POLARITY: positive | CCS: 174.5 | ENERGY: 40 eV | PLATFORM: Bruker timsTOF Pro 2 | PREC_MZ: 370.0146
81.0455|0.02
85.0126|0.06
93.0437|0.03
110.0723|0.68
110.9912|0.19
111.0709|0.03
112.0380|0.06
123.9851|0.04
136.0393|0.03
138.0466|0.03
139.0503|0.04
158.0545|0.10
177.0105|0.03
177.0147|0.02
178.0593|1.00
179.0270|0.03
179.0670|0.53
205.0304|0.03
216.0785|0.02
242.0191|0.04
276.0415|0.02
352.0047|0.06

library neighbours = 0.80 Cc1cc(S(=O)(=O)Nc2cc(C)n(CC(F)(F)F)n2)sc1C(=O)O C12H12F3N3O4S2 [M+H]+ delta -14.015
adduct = [M+H]+
formula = C11H10F3N3O4S2
smiles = Cc1cc(NS(=O)(=O)c2cc(C(=O)O)cs2)nn1CC(F)(F)F
